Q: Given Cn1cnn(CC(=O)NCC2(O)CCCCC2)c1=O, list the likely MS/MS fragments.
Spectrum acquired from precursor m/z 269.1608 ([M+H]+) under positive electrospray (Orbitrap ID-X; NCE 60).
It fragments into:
55.0288:187 55.0540:145[C4H7+] 67.0539:445[C5H7+] 91.0538:31[C7H7+] 93.0695:78[C7H9+] 95.0851:453[C7H11+] 100.0501:41[C3H6N3O+] 112.0501:999[C4H6N3O+]
